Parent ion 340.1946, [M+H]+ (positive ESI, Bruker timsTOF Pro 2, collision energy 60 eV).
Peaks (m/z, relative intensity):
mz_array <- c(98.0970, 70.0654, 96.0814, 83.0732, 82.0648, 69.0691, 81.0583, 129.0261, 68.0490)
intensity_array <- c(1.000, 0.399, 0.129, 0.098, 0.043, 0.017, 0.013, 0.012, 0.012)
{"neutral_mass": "339.1871", "precursor_ion": "C16H24F2N5O+", "fragments": "98.0970 C6H12N+, 96.0814 C6H10N+, 83.0732 C5H9N+, 82.0648 C5H8N+, 70.0654 C4H8N+", "formula": "C16H23F2N5O", "rdbe": "7", "name": "6-(difluoromethyl)-N-[1-(1-methylpiperidin-4-yl)pyrrolidin-3-yl]pyrimidine-4-carboxamide", "smiles": "CN1CCC(N2CCC(NC(=O)c3cc(C(F)F)ncn3)C2)CC1"}
